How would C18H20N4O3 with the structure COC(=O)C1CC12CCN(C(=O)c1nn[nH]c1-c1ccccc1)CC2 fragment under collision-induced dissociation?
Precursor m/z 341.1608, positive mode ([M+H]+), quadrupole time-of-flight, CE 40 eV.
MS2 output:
# > 30 %
208.112; 172.051; 146.060; 136.076; 118.066; 108.081; 103.055; 91.054
# 5–30 %
236.108; 194.097; 116.049; 93.070
CCS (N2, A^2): 176.1
